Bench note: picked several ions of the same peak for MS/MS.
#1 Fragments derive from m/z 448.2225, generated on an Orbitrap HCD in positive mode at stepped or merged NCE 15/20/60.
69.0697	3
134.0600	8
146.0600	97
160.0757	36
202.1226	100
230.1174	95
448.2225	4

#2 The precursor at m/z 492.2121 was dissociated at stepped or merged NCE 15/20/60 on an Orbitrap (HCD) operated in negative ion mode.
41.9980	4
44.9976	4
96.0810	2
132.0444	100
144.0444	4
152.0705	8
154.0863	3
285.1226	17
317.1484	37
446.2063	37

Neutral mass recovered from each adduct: 447.2152 from 448.2225 as [M+H]+, 447.2139 from 492.2121 as [M+HCOO]-.
1. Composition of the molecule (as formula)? C26H29N3O4
2. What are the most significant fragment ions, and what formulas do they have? from the [M+H]+ precursor, 230.1174 C14H16NO2+, 202.1226 C13H16NO+, 160.0757 C10H10NO+, 146.0600 C9H8NO+, 134.0600 C8H8NO+
3. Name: EiM08-03966
4. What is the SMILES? COC(=O)C(Cc1c[nH]c2ccccc12)NC(=O)C(CC(C)C)N1Cc2ccccc2C1=O
